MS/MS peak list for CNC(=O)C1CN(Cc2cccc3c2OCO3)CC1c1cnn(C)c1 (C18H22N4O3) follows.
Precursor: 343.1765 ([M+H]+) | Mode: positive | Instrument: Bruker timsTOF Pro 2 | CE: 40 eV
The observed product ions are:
77.039 7 C6H5+
79.054 5 C6H7+
105.034 3 C7H5O+
135.044 100 C8H7O2+
148.087 2 C8H10N3+
Collision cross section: 182.2
